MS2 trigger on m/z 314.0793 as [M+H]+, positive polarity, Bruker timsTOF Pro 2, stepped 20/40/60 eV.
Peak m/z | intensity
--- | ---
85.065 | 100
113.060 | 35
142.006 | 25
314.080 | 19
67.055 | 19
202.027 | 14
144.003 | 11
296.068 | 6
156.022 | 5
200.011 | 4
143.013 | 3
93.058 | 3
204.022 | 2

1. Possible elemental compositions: C14H16ClNO5 (+1.0 ppm), C11H18F2NO3PS (+2.3 ppm), C8H16F4NO5P (+5.8 ppm), C13H11N7OS (-8.2 ppm); 62 CHNOPSFCl formulas within 10 ppm
2. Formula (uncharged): C14H16ClNO5
3. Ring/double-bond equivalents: 7
4. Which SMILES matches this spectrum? O(CC(=O)O)c1ccc(NC(=O)C2CCOCC2)cc1Cl
5. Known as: 2-[2-chloro-4-(oxane-4-amido)phenoxy]acetic acid
